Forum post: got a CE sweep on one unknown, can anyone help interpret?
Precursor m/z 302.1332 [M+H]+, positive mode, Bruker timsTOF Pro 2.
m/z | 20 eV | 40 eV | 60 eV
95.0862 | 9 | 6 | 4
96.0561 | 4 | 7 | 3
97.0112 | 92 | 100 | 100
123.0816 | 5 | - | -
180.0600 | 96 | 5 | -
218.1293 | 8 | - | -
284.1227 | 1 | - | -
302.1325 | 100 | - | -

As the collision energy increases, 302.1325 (C16H20N3OS+) gives way to 97.0112 (C5H5S+) as the dominant ion.
Fragments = 180.0600 C8H10N3S+; 97.0112 C5H5S+
Formula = C16H19N3OS
Smiles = C12CCC(C1)C(C(=O)Nc1ccnn1Cc1ccsc1)C2
